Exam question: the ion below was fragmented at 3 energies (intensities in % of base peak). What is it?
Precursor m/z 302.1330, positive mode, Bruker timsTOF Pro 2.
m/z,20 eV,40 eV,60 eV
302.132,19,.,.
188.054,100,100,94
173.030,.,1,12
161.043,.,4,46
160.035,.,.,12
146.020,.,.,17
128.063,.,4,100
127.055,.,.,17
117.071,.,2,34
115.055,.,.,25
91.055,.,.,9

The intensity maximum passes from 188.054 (C11H10NS+) at low energy to 128.063 (C10H8+) at high energy.
ADDUCT: [M+H]+
FRAGMENTS: 188.054 C11H10NS+, 173.030 C10H7NS+, 128.063 C10H8+, 127.055 C10H7+, 117.071 C9H9+, 115.055 C9H7+
FORMULA: C16H19N3OS
SMILES: Cc1ncsc1-c1ccc(CN2CCC(C(N)=O)C2)cc1
